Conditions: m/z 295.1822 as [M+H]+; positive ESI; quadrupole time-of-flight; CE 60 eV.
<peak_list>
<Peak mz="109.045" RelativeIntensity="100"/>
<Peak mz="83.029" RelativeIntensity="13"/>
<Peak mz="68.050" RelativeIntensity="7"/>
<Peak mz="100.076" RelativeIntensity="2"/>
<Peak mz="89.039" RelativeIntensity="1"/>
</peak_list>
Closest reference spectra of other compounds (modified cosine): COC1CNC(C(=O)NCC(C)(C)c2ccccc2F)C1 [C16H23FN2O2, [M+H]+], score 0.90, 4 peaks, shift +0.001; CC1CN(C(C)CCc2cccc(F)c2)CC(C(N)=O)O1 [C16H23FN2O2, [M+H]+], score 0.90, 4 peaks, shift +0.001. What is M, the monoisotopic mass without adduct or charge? 294.1744. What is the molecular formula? C16H23FN2O2. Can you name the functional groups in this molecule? amide; methoxy; tertiary amine; benzene ring; pyrrolidine; aryl fluoride. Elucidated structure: COC1CC(C(N)=O)N(C(C)CCc2cccc(F)c2)C1. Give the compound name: (2S,4S)-1-[4-(3-fluorophenyl)butan-2-yl]-4-methoxypyrrolidine-2-carboxamide.
